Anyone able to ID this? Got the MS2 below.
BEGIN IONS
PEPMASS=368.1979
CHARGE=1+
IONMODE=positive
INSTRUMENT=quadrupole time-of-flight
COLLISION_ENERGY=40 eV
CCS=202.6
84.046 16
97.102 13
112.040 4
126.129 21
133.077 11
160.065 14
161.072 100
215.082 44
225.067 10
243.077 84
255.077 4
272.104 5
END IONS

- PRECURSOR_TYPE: [M+H]+
- State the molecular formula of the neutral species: C21H25N3O3
- What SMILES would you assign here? C1(C)CCC(N2CC(C(=O)Nc3ccc(-c4cnco4)cc3)CC2=O)CC1
